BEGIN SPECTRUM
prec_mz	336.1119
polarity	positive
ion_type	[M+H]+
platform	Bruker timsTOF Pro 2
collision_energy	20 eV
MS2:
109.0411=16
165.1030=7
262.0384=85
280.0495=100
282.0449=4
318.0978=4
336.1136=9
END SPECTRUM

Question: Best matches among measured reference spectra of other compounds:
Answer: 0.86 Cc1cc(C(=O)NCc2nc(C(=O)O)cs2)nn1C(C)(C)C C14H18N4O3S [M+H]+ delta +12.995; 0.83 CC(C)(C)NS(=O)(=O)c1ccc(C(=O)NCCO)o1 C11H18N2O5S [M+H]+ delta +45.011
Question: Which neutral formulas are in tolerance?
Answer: C8H16F3N5O6 (-1.9 ppm), C16H18ClN3O3 (+2.8 ppm), C14H15ClFN7 (-4.6 ppm), C12H16F3N5OS (+5.5 ppm), C10H23Cl2N3O5 (+9.4 ppm); 74 CHNOPSFCl formulas within 10 ppm
Question: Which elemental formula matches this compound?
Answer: C16H18ClN3O3
Question: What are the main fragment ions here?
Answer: 280.0495 C12H11ClN3O3+, 262.0384 C12H9ClN3O2+, 165.1030 C9H13N2O+
Question: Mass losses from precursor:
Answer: C4H8 (butene) to 280.0495
Question: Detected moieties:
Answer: carboxylic acid, amide, benzene ring, pyrazole, aryl chloride
Question: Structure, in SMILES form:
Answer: c1nn(C(C)(C)C)c(C)c1C(=O)Nc1ccc(Cl)c(C(=O)O)c1
Question: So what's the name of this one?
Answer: 5-(1-tert-butyl-5-methyl-1H-pyrazole-4-amido)-2-chlorobenzoic acid
